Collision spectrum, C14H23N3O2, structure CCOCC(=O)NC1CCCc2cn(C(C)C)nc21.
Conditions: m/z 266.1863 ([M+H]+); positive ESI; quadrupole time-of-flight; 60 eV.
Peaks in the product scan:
```
67.0544 : 50
77.0389 : 303
80.0497 : 144
81.0450 : 173
81.0575 : 87
93.0579 : 68
94.0656 : 611
104.0503 : 108
105.0476 : 47
106.0530 : 93
119.0610 : 53
121.0769 : 999
```
